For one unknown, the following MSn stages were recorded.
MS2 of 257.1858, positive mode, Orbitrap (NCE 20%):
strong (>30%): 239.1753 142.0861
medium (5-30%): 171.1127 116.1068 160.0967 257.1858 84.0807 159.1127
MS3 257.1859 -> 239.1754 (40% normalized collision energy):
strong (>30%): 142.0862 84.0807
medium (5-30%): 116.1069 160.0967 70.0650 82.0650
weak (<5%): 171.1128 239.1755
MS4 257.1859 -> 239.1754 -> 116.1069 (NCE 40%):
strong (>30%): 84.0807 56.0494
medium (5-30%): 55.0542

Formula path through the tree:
C13H25N2O3+ -(H2O)-> C13H23N2O2+ -(C7H9NO)-> C6H14NO+
{"adduct": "[M+H]+", "formula": "C13H24N2O3", "smiles": "COC1CCCN(C(=O)NCCC2(O)CCC2)C1", "name": "N-[2-(1-hydroxycyclobutyl)ethyl]-3-methoxypiperidine-1-carboxamide"}
